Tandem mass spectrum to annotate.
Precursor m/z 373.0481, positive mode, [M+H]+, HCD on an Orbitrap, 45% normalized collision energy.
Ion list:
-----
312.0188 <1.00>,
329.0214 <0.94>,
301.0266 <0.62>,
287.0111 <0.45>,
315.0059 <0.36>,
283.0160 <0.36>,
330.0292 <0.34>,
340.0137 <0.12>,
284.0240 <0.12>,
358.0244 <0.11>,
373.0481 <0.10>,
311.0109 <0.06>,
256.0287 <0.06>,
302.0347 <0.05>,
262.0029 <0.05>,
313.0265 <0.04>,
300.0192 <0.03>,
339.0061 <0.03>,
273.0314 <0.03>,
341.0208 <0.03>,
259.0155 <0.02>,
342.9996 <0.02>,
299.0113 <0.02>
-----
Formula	C19H13ClO6
Smiles	COc1c(Cl)ccc2oc3cc4c(c(OC)c3c(=O)c12)C1C=COC1O4
Name	Austocystin A
Main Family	Trichocomaceae
